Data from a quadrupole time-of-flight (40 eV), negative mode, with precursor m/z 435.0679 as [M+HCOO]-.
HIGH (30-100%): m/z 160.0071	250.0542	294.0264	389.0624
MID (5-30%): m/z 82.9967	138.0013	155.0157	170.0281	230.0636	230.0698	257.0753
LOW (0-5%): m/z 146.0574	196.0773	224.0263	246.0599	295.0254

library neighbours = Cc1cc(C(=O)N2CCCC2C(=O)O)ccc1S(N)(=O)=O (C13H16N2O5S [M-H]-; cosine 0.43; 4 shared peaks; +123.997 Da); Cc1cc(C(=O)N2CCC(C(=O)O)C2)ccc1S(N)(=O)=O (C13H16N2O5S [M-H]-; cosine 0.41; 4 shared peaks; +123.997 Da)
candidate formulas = C18H13ClF2N4O2 (+0.5 ppm), C18H18N2O4S2 (-2.8 ppm), C16H15FN6OS2 (-9.2 ppm); 209 CHNOPSFCl formulas within 10 ppm
formula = C18H18N2O4S2
fragments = 389.0624 C18H17N2O4S2-, 294.0264 C13H12NO3S2-, 250.0542 C12H12NO3S-, 230.0636 C13H12NOS-, 160.0071 C5H6NO3S-
rdbe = 11
groups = amide; sulfonamide; benzene ring; furan; thiophene
smiles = Cc1ccc(S(=O)(=O)NCc2ccco2)cc1C(=O)NCc1cccs1
